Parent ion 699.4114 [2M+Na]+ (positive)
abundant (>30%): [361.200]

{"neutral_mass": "338.2107", "formula": "C20H26N4O", "fragments": "361.200 C20H26N4NaO+", "instrument": "Bruker timsTOF Pro 2", "collision_energy": "40 eV", "ccs": "282.0"}
